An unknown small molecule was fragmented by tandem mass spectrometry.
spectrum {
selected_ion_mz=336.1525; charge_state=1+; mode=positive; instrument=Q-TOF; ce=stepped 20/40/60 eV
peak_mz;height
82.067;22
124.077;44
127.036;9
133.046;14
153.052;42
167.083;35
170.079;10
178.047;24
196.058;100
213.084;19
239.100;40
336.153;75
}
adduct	[M+H]+
formula	C17H19F2N3O2
smiles	Cc1noc(C)c1C(C)NC(=O)N1CCc2c(F)cc(F)cc2C1
name	N-[1-(3,5-dimethyl-1,2-oxazol-4-yl)ethyl]-5,7-difluoro-1,2,3,4-tetrahydroisoquinoline-2-carboxamide
